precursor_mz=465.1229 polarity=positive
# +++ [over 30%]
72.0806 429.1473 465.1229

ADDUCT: [M+H]+
CANDIDATE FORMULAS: C18H18ClF5N6O (+1.2 ppm), C25H17N6O2P (+1.2 ppm), C17H23Cl2FN6O4 (+3.1 ppm), C12H21Cl2F3N10O2 (-4.7 ppm); 187 CHNOPSFCl formulas within 5 ppm
FORMULA: C18H18ClF5N6O
FRAGMENTS: 429.1473 C18H18F5N6O+; 72.0806 C4H10N+
SMILES: CNCCCOc1cc(F)c(-c2c(Cl)nc3ncnn3c2NC(C)C(F)(F)F)c(F)c1
NAME: Cevipabulin
INSTRUMENT: Orbitrap ID-X
COLLISION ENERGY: NCE 30
